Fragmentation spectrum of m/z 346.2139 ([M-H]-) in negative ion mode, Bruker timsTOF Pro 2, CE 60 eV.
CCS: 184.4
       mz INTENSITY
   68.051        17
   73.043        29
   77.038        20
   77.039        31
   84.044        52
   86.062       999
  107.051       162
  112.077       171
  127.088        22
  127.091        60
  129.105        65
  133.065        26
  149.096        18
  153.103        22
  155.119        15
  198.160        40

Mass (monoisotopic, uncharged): 347.2209. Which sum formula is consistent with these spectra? C19H29N3O3. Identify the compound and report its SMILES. CC(=O)N1CCN(CCNC(=O)C(C)(C)Cc2ccc(O)cc2)CC1. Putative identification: N-[2-(4-acetylpiperazin-1-yl)ethyl]-3-(4-hydroxyphenyl)-2,2-dimethylpropanamide.
